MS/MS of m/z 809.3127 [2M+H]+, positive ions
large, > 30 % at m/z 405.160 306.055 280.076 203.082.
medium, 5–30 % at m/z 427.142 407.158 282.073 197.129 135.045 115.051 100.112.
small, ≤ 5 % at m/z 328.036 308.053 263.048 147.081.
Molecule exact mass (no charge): 404.1518. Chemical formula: C19H24N4O4S. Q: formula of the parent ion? C38H49N8O8S2+. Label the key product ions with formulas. 115.051 C4H7N2O2+, 100.112 C6H14N+. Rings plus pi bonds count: 10. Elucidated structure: COc1ccc(-c2nnc(SC(C)C(=O)NC(=O)NC3CCCCC3)o2)cc1. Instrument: Bruker timsTOF Pro 2. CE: 20/40/60 eV combined. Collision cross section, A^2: 285.9.
